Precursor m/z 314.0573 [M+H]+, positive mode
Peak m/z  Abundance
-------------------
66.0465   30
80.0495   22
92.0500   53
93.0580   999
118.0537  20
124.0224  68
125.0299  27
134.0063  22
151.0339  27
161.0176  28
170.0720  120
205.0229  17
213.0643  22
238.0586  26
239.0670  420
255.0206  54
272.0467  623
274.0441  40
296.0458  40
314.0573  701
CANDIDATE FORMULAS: C13H10F3N3OS (+1.1 ppm), C12H21Cl2NS2 (+2.5 ppm), C12H15ClF3NOS (-4.7 ppm), C14H11F3NO2P (+6.6 ppm); 70 CHNOPSFCl formulas within 10 ppm
FORMULA: C13H10F3N3OS
FRAGMENTS: 296.0458 C13H9F3N3S+; 274.0441 C13H9FN3OS+; 272.0467 C11H9F3N3S+; 255.0206 C11H6F3N2S+; 92.0500 C6H6N+
GROUPS: amide; benzene ring; pyrimidine; trifluoromethyl
SMILES: CC(=O)Nc1ccc(Sc2nccc(C(F)(F)F)n2)cc1
INSTRUMENT: Bruker timsTOF Pro 2
COLLISION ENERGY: stepped 20/40/60 eV
CCS: 169.1
